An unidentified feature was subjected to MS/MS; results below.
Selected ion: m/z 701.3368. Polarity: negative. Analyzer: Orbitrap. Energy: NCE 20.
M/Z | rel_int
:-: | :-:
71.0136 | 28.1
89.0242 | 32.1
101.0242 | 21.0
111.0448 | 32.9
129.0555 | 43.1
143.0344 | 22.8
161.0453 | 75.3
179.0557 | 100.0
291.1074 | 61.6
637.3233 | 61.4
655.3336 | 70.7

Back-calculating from [M+HCOO]-, 701.3368 - 44.9982 yields a neutral mass of 656.3386 Da.
5 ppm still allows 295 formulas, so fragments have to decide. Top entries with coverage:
C35H46F2N4O6 +0.1 ppm, 87%
C31H51F3O11 +0.4 ppm, 87%
C33H52O13 -3.3 ppm, 100%
On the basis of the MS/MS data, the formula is C33H52O13 (-3.3 ppm; 8 rings and double bonds).
Major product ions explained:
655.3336 C33H51O13-, loss of formic acid from the adduct (CH2O2)
637.3233 C33H49O12-, loss of CH4O3
291.1074 C12H19O8-, loss of C22H34O7
179.0557 C6H11O6-, loss of C28H42O9
161.0453 C6H9O5-, loss of C28H44O10
Likely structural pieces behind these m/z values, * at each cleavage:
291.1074 *C(=O)C1CC1(CO)COC1OC(CO)C(O)C(O)C1O
179.0557 *OC1OC(CO)C(O)C(O)C1O
161.0453 *C1OC(CO)C(O)C(O)C1O
State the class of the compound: Steroids and steroid derivatives / Steroidal glycosides
Compound: CC(O)(C(=O)C1CC1(CO)COC1OC(CO)C(O)C(O)C1O)C1C(O)CC2C3CC=C4CC(O)CC(O)C4(C)C3C(O)CC21C; Formula: C33H52O13
